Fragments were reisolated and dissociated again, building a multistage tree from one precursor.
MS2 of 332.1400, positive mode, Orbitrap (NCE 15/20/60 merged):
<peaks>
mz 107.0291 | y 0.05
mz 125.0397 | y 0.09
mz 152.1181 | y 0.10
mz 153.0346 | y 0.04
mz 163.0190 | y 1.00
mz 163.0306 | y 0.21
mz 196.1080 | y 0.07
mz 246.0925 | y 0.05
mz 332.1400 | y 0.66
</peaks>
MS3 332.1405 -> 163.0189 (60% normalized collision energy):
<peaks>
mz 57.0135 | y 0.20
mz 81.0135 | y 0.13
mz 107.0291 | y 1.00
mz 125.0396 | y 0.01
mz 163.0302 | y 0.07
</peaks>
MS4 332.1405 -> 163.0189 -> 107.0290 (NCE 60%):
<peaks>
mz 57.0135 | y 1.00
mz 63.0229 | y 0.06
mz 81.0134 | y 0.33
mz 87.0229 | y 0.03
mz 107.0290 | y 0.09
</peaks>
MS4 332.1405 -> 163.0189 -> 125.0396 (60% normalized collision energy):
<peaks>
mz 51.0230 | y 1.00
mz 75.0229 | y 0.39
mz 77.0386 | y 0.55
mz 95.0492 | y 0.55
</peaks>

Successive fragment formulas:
C17H19FN3O3+ -(C8H15N3O)-> C9H4FO2+ -(C2O2)-> C7H4F+
Q: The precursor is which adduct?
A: [M+H]+
Q: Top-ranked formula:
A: C17H18FN3O3
Q: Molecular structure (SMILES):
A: O=C(c1ccc(F)c2occc12)N1CCCC(N2CCNC2=O)C1
